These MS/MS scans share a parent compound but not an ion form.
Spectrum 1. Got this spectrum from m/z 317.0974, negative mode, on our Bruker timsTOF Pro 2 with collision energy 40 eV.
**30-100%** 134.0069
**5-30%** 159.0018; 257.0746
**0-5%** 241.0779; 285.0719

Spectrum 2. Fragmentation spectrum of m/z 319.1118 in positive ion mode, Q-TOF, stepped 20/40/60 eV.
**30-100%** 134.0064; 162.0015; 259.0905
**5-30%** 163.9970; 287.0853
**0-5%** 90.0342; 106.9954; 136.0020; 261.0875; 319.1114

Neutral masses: 318.1047 from 317.0974 as [M-H]-; 318.1045 from 319.1118 as [M+H]+.
{"formula": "C16H18N2O3S", "fragments": "from the [M-H]- precursor, 257.0746 C14H13N2OS-, 159.0018 C8H3N2S-, 134.0069 C7H4NS-", "smiles": "COC(=O)C1(NC(=O)c2ccc3ncsc3c2)CCCCC1"}
